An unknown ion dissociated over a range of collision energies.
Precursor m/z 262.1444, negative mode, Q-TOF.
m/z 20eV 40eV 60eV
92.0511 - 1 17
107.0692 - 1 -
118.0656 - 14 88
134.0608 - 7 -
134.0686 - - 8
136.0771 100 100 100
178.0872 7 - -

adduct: [M-H]-
formula: C15H21NO3
smiles: C1CCCC1(O)CC(=O)Nc1ccc(CCO)cc1
